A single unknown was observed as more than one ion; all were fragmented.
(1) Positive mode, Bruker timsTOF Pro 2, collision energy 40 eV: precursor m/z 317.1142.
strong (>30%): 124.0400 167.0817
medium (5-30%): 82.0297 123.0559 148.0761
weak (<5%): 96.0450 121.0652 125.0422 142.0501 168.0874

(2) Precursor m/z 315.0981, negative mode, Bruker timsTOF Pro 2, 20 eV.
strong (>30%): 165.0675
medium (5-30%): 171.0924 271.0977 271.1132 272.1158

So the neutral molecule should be 316.1069 from 317.1142 as [M+H]+; 316.1054 from 315.0981 as [M-H]-.
Identify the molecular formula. C16H16N2O5. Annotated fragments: from the [M+H]+ precursor, 167.0817 C8H11N2O2+, 148.0761 C9H10NO+, 124.0400 C6H6NO2+, 123.0559 C6H7N2O+, 82.0297 C4H4NO+. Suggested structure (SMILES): Cc1nc(C(=O)N2CCOc3ccccc3C2C(=O)O)c(C)o1.
